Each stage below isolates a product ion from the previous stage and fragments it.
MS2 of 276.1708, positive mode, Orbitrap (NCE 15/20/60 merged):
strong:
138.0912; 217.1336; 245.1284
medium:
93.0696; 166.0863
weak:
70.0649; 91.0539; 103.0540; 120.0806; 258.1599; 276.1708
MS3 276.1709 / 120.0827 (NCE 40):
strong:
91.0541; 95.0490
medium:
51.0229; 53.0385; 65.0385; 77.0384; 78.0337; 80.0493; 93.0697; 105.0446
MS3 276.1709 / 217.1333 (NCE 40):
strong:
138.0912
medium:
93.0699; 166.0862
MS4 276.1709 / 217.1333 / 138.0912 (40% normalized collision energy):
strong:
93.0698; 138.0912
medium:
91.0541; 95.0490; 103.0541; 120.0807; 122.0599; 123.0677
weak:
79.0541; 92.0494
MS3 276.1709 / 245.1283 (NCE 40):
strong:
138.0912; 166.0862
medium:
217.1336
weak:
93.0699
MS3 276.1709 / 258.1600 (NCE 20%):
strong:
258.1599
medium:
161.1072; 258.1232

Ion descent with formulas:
C15H22N3O2+, minus C2H5NO gives C13H17N2O+
C15H22N3O2+, minus CH5N gives C14H17N2O2+
C15H22N3O2+, minus H2O gives C15H20N3O+
Q: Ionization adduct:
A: [M+H]+
Q: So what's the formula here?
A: C15H21N3O2
Q: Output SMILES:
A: CNC(=O)C1CCCN1C(=O)c1ccc(C(C)C)cn1
